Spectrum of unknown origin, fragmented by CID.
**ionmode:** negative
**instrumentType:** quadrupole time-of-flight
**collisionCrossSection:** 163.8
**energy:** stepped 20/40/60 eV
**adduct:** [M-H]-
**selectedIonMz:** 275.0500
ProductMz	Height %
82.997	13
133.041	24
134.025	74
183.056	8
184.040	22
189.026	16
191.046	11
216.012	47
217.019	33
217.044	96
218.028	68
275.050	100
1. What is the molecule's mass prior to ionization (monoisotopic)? 276.0569
2. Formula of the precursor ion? C13H11N2O3S-
3. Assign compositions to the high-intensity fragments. 218.028 C11H8NO2S-; 217.019 C11H7NO2S-; 216.012 C11H6NO2S-; 191.046 C9H7N2O3-; 189.026 C10H7NOS-; 134.025 C7H4NO2-; 82.997 C4H3S-
4. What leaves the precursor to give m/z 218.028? C2H3NO
5. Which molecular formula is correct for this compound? C13H12N2O3S
6. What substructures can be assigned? amide; benzene ring; thiophene
7. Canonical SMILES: NC(=O)COc1cccc(NC(=O)c2ccsc2)c1
8. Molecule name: N-[3-(carbamoylmethoxy)phenyl]thiophene-3-carboxamide
